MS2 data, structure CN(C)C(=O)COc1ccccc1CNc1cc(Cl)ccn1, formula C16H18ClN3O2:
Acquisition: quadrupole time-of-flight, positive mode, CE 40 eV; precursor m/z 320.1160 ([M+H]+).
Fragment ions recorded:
86.061 66 C4H8NO+
91.055 52 C7H7+
93.071 15 C7H9+
121.065 100 C8H9O+
136.113 2 C9H14N+
141.022 3 C6H6ClN2+
164.108 18 C10H14NO+
192.103 5 C11H14NO2+
